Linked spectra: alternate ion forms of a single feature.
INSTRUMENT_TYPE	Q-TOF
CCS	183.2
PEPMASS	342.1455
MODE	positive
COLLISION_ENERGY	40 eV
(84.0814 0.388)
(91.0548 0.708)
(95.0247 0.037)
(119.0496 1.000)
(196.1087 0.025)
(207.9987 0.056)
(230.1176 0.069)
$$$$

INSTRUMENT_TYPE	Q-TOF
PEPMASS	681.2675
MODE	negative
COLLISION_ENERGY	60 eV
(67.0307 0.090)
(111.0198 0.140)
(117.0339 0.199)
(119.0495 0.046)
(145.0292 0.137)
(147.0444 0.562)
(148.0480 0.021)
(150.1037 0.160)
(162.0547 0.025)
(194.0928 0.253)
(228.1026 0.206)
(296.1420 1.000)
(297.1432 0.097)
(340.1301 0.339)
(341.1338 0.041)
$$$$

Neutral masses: 341.1382 from 342.1455 as [M+H]+, 341.1374 from 681.2675 as [2M-H]-.
- Neutral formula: C18H19N3O4
- Note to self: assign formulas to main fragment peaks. from the [M+H]+ precursor, 230.1176 C14H16NO2+; 119.0496 C8H7O+; 95.0247 C4H3N2O+; 91.0548 C7H7+; 84.0814 C5H10N+
- Proposed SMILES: O=C(O)c1cnn(C2CCN(C(=O)C3COc4ccccc43)CC2)c1
